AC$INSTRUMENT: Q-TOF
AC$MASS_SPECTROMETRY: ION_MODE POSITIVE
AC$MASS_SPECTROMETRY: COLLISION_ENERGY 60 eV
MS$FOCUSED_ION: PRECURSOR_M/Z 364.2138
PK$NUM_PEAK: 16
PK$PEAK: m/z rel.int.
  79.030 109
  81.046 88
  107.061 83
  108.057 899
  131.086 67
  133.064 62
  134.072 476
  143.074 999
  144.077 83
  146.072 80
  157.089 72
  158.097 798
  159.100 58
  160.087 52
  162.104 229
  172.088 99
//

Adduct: [M+H]+
Formula: C21H25N5O
Smiles: Cc1cccc2c(CCNC(=O)C3CCN(c4cnccn4)CC3)c[nH]c12
